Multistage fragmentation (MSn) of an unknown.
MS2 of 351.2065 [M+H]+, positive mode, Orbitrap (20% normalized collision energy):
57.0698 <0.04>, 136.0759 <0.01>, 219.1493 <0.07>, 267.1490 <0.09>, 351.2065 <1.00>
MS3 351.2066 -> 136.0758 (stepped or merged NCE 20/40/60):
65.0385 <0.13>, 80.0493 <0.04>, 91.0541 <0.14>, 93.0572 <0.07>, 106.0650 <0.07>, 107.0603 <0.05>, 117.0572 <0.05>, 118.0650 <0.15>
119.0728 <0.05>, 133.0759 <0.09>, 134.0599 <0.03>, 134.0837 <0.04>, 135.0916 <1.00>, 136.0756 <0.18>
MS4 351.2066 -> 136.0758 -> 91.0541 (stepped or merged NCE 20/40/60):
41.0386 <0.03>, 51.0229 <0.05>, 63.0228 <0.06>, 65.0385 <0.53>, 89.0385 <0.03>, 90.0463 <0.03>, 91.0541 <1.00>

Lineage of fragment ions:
C22H27N2O2+ -(C14H17NO)-> C8H10NO+ -(CH3NO)-> C7H7+
Formula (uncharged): C22H26N2O2. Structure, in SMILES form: C(=O)(N1CCc2ccc(NC(=O)Cc3cccc(C)c3)cc21)C(C)(C)C.
